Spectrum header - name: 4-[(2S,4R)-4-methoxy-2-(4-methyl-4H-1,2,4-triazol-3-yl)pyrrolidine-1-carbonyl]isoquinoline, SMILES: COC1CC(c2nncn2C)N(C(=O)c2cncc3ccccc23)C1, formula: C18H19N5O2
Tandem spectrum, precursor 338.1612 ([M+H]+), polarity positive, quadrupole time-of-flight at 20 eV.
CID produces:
<5%: 84.0554 [C3H6N3+]; 128.0502 [C9H6N+] | 5-30%: 239.0922; 255.1135 [C15H15N2O2+] | >30%: 156.0448 [C10H6NO+]; 338.1615 [C18H20N5O2+]
